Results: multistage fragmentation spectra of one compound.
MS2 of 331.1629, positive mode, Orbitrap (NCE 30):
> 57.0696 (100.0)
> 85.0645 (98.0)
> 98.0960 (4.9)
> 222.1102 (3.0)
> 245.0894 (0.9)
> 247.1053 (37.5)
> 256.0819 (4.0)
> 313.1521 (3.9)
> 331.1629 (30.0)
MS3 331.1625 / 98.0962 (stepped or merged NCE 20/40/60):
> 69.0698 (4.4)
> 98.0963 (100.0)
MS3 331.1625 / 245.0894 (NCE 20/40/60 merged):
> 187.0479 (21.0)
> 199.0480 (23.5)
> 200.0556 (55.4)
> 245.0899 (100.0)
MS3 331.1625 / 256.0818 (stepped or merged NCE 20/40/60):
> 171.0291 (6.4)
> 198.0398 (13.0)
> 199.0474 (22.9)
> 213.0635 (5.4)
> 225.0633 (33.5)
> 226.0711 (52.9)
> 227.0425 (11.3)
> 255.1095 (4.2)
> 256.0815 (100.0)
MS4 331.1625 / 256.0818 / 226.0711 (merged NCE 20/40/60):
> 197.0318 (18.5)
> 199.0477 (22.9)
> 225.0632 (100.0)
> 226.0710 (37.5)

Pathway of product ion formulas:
C16H22F3N2O2+, minus C5H10O gives C11H12F3N2O+
C16H22F3N2O2+, minus C4H11O gives C12H11F3N2O+, minus CH2O gives C11H9F3N2+
{"adduct": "[M+H]+", "formula": "C16H21F3N2O2", "name": "3-methyl-N-[2-morpholin-4-yl-5-(trifluoromethyl)phenyl]butanamide", "smiles": "c1(NC(=O)CC(C)C)cc(C(F)(F)F)ccc1N1CCOCC1"}
